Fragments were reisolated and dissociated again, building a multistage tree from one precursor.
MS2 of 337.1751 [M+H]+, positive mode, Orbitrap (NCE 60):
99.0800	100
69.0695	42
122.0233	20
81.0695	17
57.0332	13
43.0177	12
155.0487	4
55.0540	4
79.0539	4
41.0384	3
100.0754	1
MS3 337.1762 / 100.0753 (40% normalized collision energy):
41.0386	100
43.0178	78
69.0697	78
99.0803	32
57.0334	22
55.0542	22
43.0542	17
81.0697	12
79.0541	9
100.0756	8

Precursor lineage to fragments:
C17H25N2O5+, minus C12H15NO4 gives C5H10NO+
Formula: C17H24N2O5
Smiles: COC(=O)CCCNC(=O)c1ccc(OCC2CCOCC2)nc1
